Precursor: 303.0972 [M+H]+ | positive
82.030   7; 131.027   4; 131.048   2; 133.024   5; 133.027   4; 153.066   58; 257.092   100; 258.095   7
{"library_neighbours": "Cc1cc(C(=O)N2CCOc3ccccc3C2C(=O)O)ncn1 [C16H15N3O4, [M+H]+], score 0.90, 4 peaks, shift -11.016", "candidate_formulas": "C13H16F2N2O2S (-0.4 ppm), C15H14N2O5 (-1.2 ppm), C9H15N6O4P (+2.3 ppm), C17H16FO2P (+9.0 ppm); 52 CHNOPSFCl formulas within 10 ppm", "formula": "C15H14N2O5", "fragments": "257.092 C14H13N2O3+; 153.066 C7H9N2O2+; 133.027 C8H5O2+; 82.030 C4H4NO+", "neutral_losses": "CH2O2 (formic acid (or H2O + CO)) to 257.092", "groups": "carboxylic acid, amide, benzene ring", "smiles": "Cc1cc(C(=O)N2CCOc3ccccc3C2C(=O)O)on1", "instrument": "Bruker timsTOF Pro 2", "collision_energy": "20 eV", "ccs": "164.2"}
